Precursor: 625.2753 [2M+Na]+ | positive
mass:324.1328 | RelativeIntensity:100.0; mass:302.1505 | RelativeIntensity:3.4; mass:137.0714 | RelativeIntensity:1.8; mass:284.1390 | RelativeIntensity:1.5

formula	C16H19N3O3
groups	carboxylic acid; amide; benzene ring; pyrazole
smiles	C(C)(C)n1ccc(C(=O)Nc2cccc(CCC(=O)O)c2)n1
instrument	Bruker timsTOF Pro 2
collision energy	40 eV
ccs	251.4
